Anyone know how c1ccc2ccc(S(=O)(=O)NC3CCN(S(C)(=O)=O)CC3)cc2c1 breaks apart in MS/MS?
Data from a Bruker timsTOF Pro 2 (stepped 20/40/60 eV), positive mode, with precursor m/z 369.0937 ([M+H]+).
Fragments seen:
strong: m/z 84.0809 [C5H10N+], 162.0587 [C6H12NO2S+]
medium: m/z 83.0728 [C5H9N+], 108.0115 [C2H6NO2S+], 127.0544 [C10H7+], 164.0560
weak: m/z 82.0654 [C5H8N+], 191.0165 [C10H7O2S+], 369.0937 [C16H21N2O4S2+]
CCS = 179.2
